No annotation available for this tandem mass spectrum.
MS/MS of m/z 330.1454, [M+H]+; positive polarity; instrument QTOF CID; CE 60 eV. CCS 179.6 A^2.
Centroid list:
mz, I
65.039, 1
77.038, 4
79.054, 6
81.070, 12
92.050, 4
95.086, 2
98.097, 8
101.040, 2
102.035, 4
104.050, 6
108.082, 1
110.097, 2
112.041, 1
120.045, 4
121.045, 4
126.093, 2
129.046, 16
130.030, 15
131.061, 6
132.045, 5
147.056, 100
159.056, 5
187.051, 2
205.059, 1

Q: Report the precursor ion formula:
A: C17H20N3O4+
Q: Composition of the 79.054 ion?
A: C6H7+
Q: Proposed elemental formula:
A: C17H19N3O4
Q: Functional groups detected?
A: carboxylic acid; amide; benzene ring; pyrimidine
Q: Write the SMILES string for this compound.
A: C(=O)(Cn1cnc2ccccc2c1=O)NC1(C(=O)O)CCCCC1
